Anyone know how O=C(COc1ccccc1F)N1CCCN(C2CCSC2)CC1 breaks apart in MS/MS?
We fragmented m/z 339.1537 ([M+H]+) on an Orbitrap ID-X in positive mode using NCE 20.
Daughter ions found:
strong (>30%): 339.1533 [C17H24FN2O2S+]
medium (5-30%): 87.0261 [C4H7S+] 253.1347 [C13H18FN2O2+]
weak (<5%): 210.0925 [C11H13FNO2+]
